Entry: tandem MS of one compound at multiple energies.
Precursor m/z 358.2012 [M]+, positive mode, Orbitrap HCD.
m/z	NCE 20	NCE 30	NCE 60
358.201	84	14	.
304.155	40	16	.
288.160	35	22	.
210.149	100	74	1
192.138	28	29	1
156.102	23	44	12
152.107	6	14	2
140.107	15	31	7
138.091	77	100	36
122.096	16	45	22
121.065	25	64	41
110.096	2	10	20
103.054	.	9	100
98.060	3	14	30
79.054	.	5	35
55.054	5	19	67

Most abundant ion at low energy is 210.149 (C12H20NO2+); at high energy it is 103.054 (C8H7+).
Formula: C21H28NO4+
Class: Beta hydroxy acids and derivatives
Smiles: c1(C(CO)C(=O)OC2CC3C4OC4C(C2)[N+]3(C)CC2CC2)ccccc1
Name: cimetropium
